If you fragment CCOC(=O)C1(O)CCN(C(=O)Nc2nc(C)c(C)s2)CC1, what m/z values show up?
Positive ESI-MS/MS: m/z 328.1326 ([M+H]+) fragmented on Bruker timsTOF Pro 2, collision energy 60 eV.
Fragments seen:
**strong [30-100%]** 155.0280	99.0447
**medium [5-30%]** 87.0266	70.0290	128.0171	82.0656	83.0497	85.0110	110.0604	81.0341	98.0240	127.0329	80.0501	83.0132	111.0446	84.0460	157.0226
**weak [0-5%]** 100.0219	101.0242	67.0420
CCS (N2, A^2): 182.2
